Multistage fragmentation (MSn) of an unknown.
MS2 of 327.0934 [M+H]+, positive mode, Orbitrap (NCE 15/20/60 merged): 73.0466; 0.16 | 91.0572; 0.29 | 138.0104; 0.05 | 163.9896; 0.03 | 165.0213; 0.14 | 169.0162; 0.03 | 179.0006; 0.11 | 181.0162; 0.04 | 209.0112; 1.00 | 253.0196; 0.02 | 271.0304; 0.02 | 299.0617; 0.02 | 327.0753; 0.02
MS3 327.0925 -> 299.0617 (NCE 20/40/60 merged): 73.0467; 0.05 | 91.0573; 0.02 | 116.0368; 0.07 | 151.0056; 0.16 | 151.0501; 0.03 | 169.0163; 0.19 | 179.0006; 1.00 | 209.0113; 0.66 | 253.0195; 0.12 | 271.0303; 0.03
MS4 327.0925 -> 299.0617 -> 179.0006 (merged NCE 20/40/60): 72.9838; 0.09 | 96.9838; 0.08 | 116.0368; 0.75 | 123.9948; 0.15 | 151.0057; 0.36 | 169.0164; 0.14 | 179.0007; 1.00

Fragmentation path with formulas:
C14H20ClN2O3Si+ -(C2H4)-> C12H16ClN2O3Si+ -(C4H12O2Si)-> C8H4ClN2O+
formula: C14H19ClN2O3Si
smiles: C[Si](C)(C)CCOCn1ccc2c(Cl)c(C(=O)O)cnc21
